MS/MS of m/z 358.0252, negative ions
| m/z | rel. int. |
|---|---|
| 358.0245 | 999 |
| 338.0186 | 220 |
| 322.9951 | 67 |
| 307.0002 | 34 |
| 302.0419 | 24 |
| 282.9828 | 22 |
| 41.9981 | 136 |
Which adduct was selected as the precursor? [M-H]-. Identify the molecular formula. C16H10ClF4NO2. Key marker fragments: 41.9981 = cyanate. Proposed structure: COc1ccc(Cl)cc1C1(F)C(=O)Nc2cc(C(F)(F)F)ccc21. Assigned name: Flindokalner. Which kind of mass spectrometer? Orbitrap ID-X. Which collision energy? stepped or merged NCE 20/30/60.
